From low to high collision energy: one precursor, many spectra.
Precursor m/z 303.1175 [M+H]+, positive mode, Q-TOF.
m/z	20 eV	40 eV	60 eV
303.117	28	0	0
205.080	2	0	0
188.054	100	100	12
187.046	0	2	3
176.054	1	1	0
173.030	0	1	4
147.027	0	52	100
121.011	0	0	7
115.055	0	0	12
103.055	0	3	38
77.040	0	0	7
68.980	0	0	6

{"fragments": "188.054 C11H10NS+", "formula": "C16H18N2O2S", "smiles": "Cc1nc(-c2cccc(CNC(=O)C3CCCO3)c2)cs1"}
